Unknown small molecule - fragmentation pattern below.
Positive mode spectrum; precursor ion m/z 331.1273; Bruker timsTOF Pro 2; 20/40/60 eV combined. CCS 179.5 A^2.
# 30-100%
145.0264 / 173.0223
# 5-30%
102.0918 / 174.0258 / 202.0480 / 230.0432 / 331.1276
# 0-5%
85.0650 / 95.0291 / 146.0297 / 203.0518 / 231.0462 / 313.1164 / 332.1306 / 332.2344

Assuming [M+H]+, what neutral mass results? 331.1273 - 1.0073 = 330.1200 Da.
Formula: C15H17F3N2O3, +2.7 ppm, RDBE 7 (one of 66 candidates at 10 ppm).
Major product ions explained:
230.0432 C10H7F3NO2+, loss of C5H11NO
202.0480 C9H7F3NO+, loss of C6H11NO2
145.0264 C7H4F3+, loss of C8H14N2O3
102.0918 C5H12NO+, loss of C10H6F3NO2
Assign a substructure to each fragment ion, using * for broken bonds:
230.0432 *C(=O)CNC(=O)c1ccc(C(F)(F)F)cc1
202.0480 *CNC(=O)c1ccc(C(F)(F)F)cc1
145.0264 *c1ccc(C(F)(F)F)cc1
102.0918 *NCC1CCOC1
Match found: C15H17F3N2O3 / c1cc(C(F)(F)F)ccc1C(=O)NCC(=O)NCC1CCOC1
